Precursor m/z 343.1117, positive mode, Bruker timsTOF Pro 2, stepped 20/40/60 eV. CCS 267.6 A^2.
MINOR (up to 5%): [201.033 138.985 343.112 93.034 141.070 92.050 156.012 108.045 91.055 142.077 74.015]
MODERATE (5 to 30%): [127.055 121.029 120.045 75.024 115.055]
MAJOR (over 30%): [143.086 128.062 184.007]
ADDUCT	[M+H]+
FORMULA	C18H18N2O3S
SMILES	NS(=O)(=O)c1ccc(C(=O)NC2C3CCc4ccccc4C32)cc1
NAME	N-{1H,1aH,2H,3H,7bH-cyclopropa[a]naphthalen-1-yl}-4-sulfamoylbenzamide
